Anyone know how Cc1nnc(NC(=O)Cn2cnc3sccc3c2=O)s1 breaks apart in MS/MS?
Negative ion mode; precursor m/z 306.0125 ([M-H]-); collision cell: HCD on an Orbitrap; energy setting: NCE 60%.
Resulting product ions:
ABUNDANT [30-100%] | 150.9965
LESS ABUNDANT [5-30%] | 233.0132; 190.9914; 114.0127; 57.9752
LOW ABUNDANCE [0-5%] | 72.9861; 165.0121; 41.0141; 41.9981
